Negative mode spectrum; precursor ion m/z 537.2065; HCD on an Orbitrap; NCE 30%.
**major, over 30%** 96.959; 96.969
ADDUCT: [M+Cl]-
NEUTRAL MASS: 502.2367
FORMULA: C28H35FO7
CLASS: Pregnane steroids
NAME: amcinonide
SMILES: CC(=O)OCC(=O)C12OC3(CCCC3)OC1CC1C3CCC4=CC(=O)C=CC4(C)C3(F)C(O)CC12C
